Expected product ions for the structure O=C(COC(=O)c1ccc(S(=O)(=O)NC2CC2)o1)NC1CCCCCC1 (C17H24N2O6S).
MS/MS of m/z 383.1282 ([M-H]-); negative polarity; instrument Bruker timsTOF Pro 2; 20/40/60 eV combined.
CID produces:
| m/z | rel. int. | ion |
|---|---|---|
| 383.128 | 100 | C17H23N2O6S- |
| 186.023 | 50 | C7H8NO3S- |
| 196.098 | 30 | C10H14NO3- |
| 122.061 | 24 | C7H8NO- |
| 81.022 | 14 | C4H3NO- |
| 170.119 | 12 | C9H16NO2- |
| 230.013 | 11 | C8H8NO5S- |
| 111.009 | 8 | C5H3O3- |
| 120.012 | 6 | C3H6NO2S- |
| 94.030 | 6 | C5H4NO- |
| 144.984 | 6 | C4H3NO3S- |
| 138.056 | 3 | C7H8NO2- |
